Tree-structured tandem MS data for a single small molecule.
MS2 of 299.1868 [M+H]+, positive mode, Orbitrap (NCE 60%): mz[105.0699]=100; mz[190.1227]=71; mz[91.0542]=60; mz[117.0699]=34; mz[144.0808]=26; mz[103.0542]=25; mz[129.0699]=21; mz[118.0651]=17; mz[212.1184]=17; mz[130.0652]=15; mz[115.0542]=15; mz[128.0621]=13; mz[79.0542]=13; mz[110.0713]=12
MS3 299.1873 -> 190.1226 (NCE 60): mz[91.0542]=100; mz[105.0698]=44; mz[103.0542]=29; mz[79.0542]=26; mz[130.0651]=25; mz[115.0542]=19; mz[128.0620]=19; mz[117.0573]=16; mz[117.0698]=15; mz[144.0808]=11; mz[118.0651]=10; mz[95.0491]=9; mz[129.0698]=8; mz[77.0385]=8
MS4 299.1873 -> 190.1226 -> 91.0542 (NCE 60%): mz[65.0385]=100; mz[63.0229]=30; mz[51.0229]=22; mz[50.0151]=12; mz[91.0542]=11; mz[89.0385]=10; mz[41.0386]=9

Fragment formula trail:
C17H23N4O+ -(C5H7N3)-> C12H16NO+ -(C5H9NO)-> C7H7+
1. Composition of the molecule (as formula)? C17H22N4O
2. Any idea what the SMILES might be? Cc1cc(NC(CN2CCOCC2)c2ccccc2)ncn1
